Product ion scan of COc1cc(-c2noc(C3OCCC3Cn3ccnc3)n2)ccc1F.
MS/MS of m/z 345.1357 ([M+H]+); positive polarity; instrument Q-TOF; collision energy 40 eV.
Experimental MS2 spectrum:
strong (>30%): 179.0622
medium (5-30%): 125.0402 167.0628 193.0408
weak (<5%): 77.0386 95.0291 151.0431 151.0855 165.0477 277.0973
